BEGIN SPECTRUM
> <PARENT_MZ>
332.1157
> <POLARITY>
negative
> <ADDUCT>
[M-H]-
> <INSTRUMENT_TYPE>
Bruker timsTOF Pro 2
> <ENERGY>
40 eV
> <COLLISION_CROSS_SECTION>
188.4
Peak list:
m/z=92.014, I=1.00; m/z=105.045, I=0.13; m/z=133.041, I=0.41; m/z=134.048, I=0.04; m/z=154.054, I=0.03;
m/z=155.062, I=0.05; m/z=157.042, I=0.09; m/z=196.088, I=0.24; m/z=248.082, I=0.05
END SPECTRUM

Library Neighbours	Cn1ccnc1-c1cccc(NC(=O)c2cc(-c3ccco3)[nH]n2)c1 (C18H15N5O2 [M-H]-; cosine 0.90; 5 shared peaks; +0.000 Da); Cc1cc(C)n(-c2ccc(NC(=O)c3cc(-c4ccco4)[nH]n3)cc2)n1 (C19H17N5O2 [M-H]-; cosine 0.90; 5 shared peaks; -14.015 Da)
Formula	C18H15N5O2
Fragments	155.062 C10H7N2-; 133.041 C7H5N2O-; 105.045 C6H5N2-
Groups	amide; benzene ring; furan; pyrazole
Smiles	Cc1ccn(-c2cccc(NC(=O)c3cc(-c4ccco4)[nH]n3)c2)n1
